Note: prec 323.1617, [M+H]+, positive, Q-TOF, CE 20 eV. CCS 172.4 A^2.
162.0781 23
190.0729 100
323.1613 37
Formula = C17H18N6O
Fragments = 190.0729 C8H8N5O+, 162.0781 C7H8N5+
Smiles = O=C(CN(C)c1ncnc2nc[nH]c12)NCC1Cc2ccccc21
